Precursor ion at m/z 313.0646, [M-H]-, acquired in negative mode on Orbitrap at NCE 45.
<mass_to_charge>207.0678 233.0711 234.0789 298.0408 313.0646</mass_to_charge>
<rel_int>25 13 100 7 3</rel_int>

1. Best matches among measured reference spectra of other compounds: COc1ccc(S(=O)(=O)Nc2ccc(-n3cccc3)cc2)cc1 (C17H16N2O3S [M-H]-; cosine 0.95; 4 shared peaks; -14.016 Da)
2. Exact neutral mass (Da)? 314.0725
3. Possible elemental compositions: C13H18ClF3OS (-0.1 ppm), C16H14N2O3S (-2.0 ppm), C14H8F2N6O (-2.8 ppm), C11H17F2O6P (-3.8 ppm); 36 CHNOPSFCl formulas within 5 ppm
4. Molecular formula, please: C16H14N2O3S
5. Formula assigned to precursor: C16H13N2O3S-
6. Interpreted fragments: 298.0408 C15H10N2O3S-
7. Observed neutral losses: CH3 (a methyl radical) to 298.0408
8. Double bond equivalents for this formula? 11
9. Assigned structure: COc1ccc(S(=O)(=O)Nc2ccncc2)c2ccccc12
10. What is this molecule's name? 4-methoxy-N-(pyridin-4-yl)naphthalene-1-sulfonamide
